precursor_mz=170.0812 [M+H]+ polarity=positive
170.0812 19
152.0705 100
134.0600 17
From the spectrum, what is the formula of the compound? C8H11NO3
Losses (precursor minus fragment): H2O (water) to 152.0705, H4O2 (two waters) to 134.0600
Assign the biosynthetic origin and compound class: Alkaloids > Nicotinic acid alkaloids > Pyridine alkaloids
Structural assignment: Cc1ncc(CO)c(CO)c1O
Name: pyridoxine
Has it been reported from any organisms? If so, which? Homo sapiens, Escherichia coli
MS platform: Orbitrap ID-X
Which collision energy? 20% (normalized)
